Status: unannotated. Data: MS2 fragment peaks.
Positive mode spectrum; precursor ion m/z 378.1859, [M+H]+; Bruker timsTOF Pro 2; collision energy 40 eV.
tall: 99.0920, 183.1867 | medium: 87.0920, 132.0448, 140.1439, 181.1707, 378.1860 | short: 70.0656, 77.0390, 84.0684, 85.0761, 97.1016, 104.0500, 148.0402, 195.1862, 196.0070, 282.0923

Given [M+H]+, one obtains M = 378.1859 - 1.0073 = 377.1786 Da.
Taking C19H27N3O3S from the 67 candidates at 10 ppm (+3.5 ppm error, RDBE 8).
Main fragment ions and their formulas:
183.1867 C11H23N2+, loss of C8H5NO3S
181.1707 C11H21N2+, loss of C8H7NO3S
132.0448 C8H6NO+, loss of C11H22N2O2S
99.0920 C5H11N2+, loss of C14H17NO3S
87.0920 C4H11N2+, loss of C15H17NO3S
With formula C19H27N3O3S, the structure that explains the spectrum is C1CCCC(CN2CCN(S(=O)(=O)Cc3noc4ccccc34)CC2)C1.
